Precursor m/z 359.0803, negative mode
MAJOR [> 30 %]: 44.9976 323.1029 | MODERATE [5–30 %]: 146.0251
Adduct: [M+Cl]-
Formula: C18H16N2O4
Fragments: 323.1029 C18H15N2O4-; 146.0251 C8H4NO2-
Neutral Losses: ClH (hydrogen chloride) to 323.1029
Smiles: O=C1c2ccccc2C(O)N1CCN1C(=O)c2ccccc2C1O
Name: 2,2'-ethane-1,2-diylbis(3-hydroxy-2,3-dihydro-1H-isoindol-1-one)
Instrument: Orbitrap ID-X
Collision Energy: NCE 20%
